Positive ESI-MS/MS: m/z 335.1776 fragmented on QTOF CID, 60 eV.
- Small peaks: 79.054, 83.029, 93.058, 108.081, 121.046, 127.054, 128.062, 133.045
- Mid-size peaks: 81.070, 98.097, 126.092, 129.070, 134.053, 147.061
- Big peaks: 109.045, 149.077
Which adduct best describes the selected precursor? [M+H]+
Write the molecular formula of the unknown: C18H23FN2O3
Name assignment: 1-[(5-fluoro-1,2,3,4-tetrahydronaphthalen-1-yl)carbamoyl]-3-methylpiperidine-4-carboxylic acid
Structure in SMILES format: CC1CN(C(=O)NC2CCCc3c(F)cccc32)CCC1C(=O)O
